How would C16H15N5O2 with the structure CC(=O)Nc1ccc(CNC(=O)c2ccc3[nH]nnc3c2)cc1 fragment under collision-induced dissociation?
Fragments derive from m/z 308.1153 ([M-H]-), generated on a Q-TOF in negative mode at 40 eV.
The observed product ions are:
# Mid-size peaks [5-30%]
90.036 [C6H4N-] 117.033 [C8H5O-] 161.047 [C7H5N4O-]
# Big peaks [>30%]
118.041 [C6H4N3-]
